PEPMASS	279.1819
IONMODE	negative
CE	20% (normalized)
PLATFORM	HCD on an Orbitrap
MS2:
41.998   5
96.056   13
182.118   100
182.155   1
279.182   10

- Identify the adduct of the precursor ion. [M-H]-
- Best-fit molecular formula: C14H24N4O2
- Connectivity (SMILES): Cn1nccc1NC(=O)NC(C)(CO)C1CCCCC1
- Annotated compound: 1-(2-cyclohexyl-1-hydroxypropan-2-yl)-3-(1-methyl-1H-pyrazol-5-yl)urea
